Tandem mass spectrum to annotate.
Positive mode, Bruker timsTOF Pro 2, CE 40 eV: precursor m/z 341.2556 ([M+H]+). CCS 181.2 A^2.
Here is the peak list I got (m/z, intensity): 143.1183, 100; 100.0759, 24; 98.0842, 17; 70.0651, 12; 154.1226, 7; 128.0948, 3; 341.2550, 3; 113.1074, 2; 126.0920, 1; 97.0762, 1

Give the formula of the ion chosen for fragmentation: C17H33N4O3+. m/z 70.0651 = C4H8N+. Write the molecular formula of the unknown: C17H32N4O3. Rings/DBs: 4. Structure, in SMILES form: O=C(CN1CCN(CCO)CC1)NCCCN1CCCCCC1=O.
